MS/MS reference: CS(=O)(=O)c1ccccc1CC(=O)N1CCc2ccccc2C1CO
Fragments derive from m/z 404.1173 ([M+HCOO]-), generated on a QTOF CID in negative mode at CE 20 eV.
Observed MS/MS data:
78.985/4(CH3O2S-) 155.016/2(C7H7O2S-) 195.014/4(C9H7O3S-) 328.101/100(C18H18NO3S-) 340.101/6(C19H18NO3S-)
342.129/3 358.111/27(C19H20NO4S-)
Ion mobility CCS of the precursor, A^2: 191.8
